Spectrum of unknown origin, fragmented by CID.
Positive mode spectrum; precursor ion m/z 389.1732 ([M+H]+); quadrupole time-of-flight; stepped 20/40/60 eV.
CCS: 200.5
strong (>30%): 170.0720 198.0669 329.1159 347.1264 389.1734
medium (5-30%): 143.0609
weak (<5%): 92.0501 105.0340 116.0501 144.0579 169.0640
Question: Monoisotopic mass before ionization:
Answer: 388.1648
Question: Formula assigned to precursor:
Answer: C21H21N6O2+
Question: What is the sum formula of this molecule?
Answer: C21H20N6O2
Question: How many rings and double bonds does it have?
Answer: 15
Question: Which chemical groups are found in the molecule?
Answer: amide, aniline nitrogen, benzene ring, furan, pyrazole, pyrimidine
Question: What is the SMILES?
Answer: CC(C)n1nc(-c2ccco2)cc1NC(=O)c1cccc(Nc2ncccn2)c1
